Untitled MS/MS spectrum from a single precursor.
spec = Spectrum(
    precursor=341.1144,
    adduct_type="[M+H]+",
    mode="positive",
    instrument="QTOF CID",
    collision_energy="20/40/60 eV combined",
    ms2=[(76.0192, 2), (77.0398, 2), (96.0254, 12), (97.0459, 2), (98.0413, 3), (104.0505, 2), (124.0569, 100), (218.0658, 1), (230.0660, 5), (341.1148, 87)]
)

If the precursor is [M+H]+, then M = 341.1144 - 1.0073 = 340.1071 Da.
85 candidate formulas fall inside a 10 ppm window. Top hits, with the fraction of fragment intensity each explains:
C11H13F5N6O +0.1 ppm, 100%
C15H17FN2O6 +0.2 ppm, 100%
C11H14ClFN10 -1.2 ppm, 100%
C13H17ClF4N4 -2.0 ppm, 100%
C14H12F4N6 +3.4 ppm, 100%
Candidate C14H12F4N6 preferred (+3.4 ppm, RDBE 10); candidates such as C11H13F5N6O achieve the same coverage only with more heteroatom kinds.
Diagnostic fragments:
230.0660 C8H7F3N5+, loss of C6H6FN
124.0569 C7H7FN+, loss of C7H6F3N5
96.0254 C5H3FN+, loss of C9H10F3N5
The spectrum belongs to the C14H12F4N6 compound Cc1cc(NCCc2ccc(F)cn2)n2nc(C(F)(F)F)nc2n1.
Positional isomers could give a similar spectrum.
